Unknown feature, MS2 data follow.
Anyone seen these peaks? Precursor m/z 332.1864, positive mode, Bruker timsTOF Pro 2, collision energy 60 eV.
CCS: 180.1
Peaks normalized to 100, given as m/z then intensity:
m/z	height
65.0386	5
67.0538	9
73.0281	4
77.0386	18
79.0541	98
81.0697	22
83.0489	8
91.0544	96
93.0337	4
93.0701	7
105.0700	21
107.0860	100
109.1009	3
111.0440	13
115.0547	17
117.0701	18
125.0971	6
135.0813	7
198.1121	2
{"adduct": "[M+H]+", "formula": "C19H25NO4", "smiles": "C1CC2(C(=O)O)CCC1(C(=O)NC(CO)Cc1ccccc1)CC2"}
